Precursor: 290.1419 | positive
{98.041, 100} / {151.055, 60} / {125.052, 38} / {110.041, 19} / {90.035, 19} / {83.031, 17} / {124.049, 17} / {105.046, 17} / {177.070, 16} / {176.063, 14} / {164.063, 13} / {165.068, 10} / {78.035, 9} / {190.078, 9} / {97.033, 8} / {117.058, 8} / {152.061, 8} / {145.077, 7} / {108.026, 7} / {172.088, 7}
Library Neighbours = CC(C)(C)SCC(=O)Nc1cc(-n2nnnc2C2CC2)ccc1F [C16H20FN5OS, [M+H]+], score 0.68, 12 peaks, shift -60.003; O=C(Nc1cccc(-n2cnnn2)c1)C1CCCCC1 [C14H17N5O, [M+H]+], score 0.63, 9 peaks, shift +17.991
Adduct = [M+H]+
Neutral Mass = 289.1339
Formula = C14H16FN5O
Fragments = 151.055 C9H8FO+; 110.041 C6H5FN+; 108.026 C6H3FN+
Smiles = CC(C)C(=O)Nc1cc(-n2nnnc2C2CC2)ccc1F
Instrument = Bruker timsTOF Pro 2
Collision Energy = 60 eV
Ccs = 169.8
